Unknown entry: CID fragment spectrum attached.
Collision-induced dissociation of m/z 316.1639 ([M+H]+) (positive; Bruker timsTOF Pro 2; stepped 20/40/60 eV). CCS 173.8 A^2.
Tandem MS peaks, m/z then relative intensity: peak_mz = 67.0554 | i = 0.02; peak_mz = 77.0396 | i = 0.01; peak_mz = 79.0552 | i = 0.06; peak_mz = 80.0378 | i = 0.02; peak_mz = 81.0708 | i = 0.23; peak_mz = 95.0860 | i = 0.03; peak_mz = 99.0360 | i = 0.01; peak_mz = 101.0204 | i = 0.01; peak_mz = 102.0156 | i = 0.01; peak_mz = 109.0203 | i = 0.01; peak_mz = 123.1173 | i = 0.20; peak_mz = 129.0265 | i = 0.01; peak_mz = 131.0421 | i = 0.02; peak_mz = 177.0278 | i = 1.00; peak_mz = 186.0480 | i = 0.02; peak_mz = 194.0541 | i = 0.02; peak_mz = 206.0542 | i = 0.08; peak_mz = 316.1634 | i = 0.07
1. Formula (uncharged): C15H20F3N3O
2. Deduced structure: CC(C)C1N(C(=O)c2cc(C(F)(F)F)nn2C)CC12CCC2
3. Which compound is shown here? 2-[1-methyl-3-(trifluoromethyl)-1H-pyrazole-5-carbonyl]-1-(propan-2-yl)-2-azaspiro[3.3]heptane
